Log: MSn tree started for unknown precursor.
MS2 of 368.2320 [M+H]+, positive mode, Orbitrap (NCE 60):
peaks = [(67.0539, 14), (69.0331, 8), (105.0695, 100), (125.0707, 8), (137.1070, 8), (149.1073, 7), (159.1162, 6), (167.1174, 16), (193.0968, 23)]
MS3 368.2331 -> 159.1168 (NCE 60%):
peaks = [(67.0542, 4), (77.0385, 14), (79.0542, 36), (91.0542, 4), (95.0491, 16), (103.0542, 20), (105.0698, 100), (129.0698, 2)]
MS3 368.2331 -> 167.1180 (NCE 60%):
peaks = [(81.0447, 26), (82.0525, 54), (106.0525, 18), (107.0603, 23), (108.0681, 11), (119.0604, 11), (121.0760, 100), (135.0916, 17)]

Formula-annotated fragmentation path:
C22H30N3O2+ -(C10H15N3O2)-> C12H15+
C22H30N3O2+ -(C13H15NO)-> C9H15N2O+
{"formula": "C22H29N3O2", "smiles": "CCn1ccnc1C1OCCC1C(=O)NC1(c2cccc(C)c2)CCCC1", "name": "(2R,3R)-2-(1-ethyl-1H-imidazol-2-yl)-N-[1-(3-methylphenyl)cyclopentyl]oxolane-3-carboxamide"}
